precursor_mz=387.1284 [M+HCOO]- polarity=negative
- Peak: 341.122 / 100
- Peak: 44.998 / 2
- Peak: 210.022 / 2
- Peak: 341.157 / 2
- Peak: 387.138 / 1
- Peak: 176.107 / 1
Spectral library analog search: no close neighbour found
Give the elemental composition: C15H17F3N4O2
Best-matching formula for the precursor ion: C16H18F3N4O4-
Write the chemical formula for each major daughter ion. 341.122 C15H16F3N4O2-
MS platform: Orbitrap ID-X
Collision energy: NCE 15
